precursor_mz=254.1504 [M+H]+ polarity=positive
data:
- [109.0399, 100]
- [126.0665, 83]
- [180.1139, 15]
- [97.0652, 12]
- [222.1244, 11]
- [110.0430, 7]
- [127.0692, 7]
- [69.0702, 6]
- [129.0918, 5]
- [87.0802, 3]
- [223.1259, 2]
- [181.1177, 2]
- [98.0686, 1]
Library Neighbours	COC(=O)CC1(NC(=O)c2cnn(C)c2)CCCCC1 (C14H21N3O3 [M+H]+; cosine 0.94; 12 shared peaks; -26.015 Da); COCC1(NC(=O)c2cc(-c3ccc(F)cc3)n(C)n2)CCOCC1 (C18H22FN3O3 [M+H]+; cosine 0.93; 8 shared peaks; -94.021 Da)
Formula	C12H19N3O3
Fragments	222.1244 C11H16N3O2+, 180.1139 C9H14N3O+, 126.0665 C5H8N3O+, 109.0399 C5H5N2O+, 97.0652 C6H9O+
Neutral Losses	CH4O (methanol) to 222.1244
Smiles	CCC(C)(CC(=O)OC)NC(=O)c1cc(C)n[nH]1
Name	methyl 3-methyl-3-[(3-methyl-1H-pyrazol-5-yl)formamido]pentanoate
Instrument	Bruker timsTOF Pro 2
Collision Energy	20 eV
Ccs	155.7
